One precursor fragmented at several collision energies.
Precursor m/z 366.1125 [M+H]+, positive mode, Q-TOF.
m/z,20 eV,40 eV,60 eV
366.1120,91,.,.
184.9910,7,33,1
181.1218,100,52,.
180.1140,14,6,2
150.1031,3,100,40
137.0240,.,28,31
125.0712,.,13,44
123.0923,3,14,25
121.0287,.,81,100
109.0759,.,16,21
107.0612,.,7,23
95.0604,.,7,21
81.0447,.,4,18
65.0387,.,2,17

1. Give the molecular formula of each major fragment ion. 184.9910 C7H5O4S+; 180.1140 C9H14N3O+; 150.1031 C8H12N3+; 125.0712 C6H9N2O+; 123.0923 C7H11N2+; 121.0287 C7H5O2+; 109.0759 C6H9N2+; 107.0612 C6H7N2+
2. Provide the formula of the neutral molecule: C16H19N3O5S
3. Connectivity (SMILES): CCn1cc(C2CN(S(=O)(=O)c3ccc4c(c3)OCO4)CCO2)cn1
4. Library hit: 4-(1,3-dioxaindane-5-sulfonyl)-2-(1-ethyl-1H-pyrazol-4-yl)morpholine
